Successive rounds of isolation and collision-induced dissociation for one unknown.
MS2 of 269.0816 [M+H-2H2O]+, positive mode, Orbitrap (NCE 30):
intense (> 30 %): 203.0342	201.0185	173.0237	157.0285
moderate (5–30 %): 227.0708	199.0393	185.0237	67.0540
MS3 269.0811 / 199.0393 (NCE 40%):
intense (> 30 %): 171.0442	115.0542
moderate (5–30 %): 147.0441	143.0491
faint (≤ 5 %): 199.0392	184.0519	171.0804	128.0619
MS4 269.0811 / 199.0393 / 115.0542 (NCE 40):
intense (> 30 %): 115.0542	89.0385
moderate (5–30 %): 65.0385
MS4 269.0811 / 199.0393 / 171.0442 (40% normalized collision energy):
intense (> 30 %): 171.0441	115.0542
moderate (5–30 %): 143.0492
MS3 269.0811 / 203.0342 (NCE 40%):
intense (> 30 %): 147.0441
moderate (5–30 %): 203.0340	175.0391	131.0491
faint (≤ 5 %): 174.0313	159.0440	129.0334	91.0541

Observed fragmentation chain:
C16H13O4+, minus C4H6O gives C12H7O3+, minus CO gives C11H7O2+
C16H13O4+, minus C5H6 gives C11H7O4+
What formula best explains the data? C16H16O6. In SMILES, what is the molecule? CC(C)(O)C(O)COc1c2occc2cc2ccc(=O)oc12. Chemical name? Heraclenol. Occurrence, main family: Rutaceae.
